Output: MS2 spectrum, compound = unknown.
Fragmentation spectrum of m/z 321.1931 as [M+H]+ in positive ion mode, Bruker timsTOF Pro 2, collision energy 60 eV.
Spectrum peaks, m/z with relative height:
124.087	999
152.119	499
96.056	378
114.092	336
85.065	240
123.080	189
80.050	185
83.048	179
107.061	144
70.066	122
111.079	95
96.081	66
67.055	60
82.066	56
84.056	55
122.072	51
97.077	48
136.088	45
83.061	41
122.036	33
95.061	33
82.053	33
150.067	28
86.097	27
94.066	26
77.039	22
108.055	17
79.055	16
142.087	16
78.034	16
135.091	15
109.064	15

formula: C16H24N4O3
smiles: CCn1nc(NC(=O)CN2CCCCC(O)C2=O)cc1C1CC1
